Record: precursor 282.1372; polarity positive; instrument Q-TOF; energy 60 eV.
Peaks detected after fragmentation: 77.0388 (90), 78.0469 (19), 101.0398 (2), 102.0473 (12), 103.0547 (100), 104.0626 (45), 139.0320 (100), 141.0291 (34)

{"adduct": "[M+H]+", "formula": "C14H20ClN3O", "smiles": "Cc1cc(CNC2CCN(C(N)=O)CC2)ccc1Cl"}
